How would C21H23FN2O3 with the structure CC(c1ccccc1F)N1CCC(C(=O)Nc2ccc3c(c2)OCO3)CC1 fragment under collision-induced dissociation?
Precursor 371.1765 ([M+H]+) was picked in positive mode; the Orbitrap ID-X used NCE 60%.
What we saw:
strong (>30%): 84.080 [C5H10N+] 103.054 [C8H7+] 112.075 [C6H10NO+] 123.060 [C8H8F+]
medium (5-30%): 56.049 [C3H6N+] 94.065 [C6H8N+] 95.049 [C6H7O+]
weak (<5%): 55.054 [C4H7+] 68.049 [C4H6N+] 77.038 [C6H5+] 82.065 [C5H8N+]
